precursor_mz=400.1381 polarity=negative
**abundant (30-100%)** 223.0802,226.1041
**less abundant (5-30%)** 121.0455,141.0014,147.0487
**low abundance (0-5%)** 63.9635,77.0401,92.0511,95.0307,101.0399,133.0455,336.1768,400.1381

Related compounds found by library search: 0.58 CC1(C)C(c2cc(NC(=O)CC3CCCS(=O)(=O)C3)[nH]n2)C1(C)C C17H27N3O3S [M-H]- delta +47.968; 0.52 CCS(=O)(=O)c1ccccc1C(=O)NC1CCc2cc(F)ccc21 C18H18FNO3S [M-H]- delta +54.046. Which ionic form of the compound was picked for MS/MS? [M-H]-. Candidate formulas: C19H22F3NO5 (+0.9 ppm), C22H24FNO3S (-1.8 ppm), C23H22F3NS (+7.2 ppm), C14H29ClFN5OS2 (-8.1 ppm); 128 CHNOPSFCl formulas within 10 ppm. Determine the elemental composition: C22H24FNO3S. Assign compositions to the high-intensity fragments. 226.1041 C15H13FN-; 223.0802 C12H15O2S-; 147.0487 C6H11O2S-; 141.0014 C6H5O2S-; 121.0455 C8H6F-; 101.0399 C8H5-; 95.0307 C6H4F-. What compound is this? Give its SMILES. O=C(NC1CC1c1cccc(F)c1)C1(S(=O)(=O)c2ccccc2)CCCCC1. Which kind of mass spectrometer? Bruker timsTOF Pro 2. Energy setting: stepped 20/40/60 eV. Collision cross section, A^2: 192.2.
